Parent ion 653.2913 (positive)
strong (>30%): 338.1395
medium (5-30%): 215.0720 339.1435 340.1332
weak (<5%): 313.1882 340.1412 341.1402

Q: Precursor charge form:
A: [2M+Na]+
Q: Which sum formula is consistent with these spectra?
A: C15H25NO4S
Q: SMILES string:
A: CCc1noc(C)c1CS(=O)(=O)CC1(O)CCC(C)CC1
Q: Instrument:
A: Bruker timsTOF Pro 2
Q: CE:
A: 40 eV
Q: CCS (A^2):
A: 248.0
